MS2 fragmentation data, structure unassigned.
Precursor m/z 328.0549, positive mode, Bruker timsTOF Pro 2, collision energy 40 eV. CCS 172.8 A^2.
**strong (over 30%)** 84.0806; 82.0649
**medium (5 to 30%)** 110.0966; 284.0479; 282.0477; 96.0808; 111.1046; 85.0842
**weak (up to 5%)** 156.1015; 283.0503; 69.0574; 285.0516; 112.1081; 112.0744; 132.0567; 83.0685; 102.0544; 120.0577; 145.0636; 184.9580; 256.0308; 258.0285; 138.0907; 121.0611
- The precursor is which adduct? [M+H]+
- What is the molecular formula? C14H18BrNO3
- Please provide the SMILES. c1cc(Br)cc(OC2CCN(C(=O)C(C)O)CC2)c1
